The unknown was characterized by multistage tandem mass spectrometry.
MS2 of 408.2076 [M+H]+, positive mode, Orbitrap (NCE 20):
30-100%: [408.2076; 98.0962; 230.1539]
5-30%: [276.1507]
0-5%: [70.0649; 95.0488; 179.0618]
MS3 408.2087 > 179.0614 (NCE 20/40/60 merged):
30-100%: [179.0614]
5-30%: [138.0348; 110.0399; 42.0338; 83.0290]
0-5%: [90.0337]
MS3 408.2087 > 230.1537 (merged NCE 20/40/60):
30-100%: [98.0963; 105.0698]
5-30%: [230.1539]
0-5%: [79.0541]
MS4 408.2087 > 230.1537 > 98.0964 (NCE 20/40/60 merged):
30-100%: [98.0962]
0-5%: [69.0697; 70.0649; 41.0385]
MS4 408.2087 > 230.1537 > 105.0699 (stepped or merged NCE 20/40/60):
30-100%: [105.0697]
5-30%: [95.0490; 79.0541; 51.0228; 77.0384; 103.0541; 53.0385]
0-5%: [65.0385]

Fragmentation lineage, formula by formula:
C24H27FN3O2+ -(C15H19NO)-> C9H8FN2O+
C24H27FN3O2+ -(C9H7FN2O)-> C15H20NO+ -(C9H8O)-> C6H12N+
C24H27FN3O2+ -(C9H7FN2O)-> C15H20NO+ -(C7H11NO)-> C8H9+
- Empirical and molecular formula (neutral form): C24H26FN3O2
- What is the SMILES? Cc1cccc(CC(=O)N2CCC(Cn3c(C)nc4cc(F)ccc4c3=O)CC2)c1
